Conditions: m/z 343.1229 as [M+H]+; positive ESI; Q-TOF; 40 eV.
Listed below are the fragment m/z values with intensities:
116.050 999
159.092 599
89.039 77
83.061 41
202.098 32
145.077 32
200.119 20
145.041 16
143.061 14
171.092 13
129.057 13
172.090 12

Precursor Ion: C17H19N4O2S+
Fragments: 159.092 C10H11N2+; 145.077 C9H9N2+; 116.050 C8H6N+; 89.039 C7H5+; 83.061 C4H7N2+
Formula: C17H18N4O2S
Smiles: N#Cc1ccc(CN2CCN(S(=O)(=O)c3cccnc3)CC2)cc1
